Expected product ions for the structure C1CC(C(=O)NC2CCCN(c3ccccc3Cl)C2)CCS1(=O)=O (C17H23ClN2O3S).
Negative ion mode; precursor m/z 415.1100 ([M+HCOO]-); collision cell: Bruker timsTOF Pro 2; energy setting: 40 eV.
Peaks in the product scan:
```
> 305.1436 1.000 "C17H22ClN2O-"
> 369.1062 0.171 "C17H22ClN2O3S-"
> 277.1116 0.089
> 126.0109 0.038 "C6H5ClN-"
> 333.0841 0.030
```
CCS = 201.1
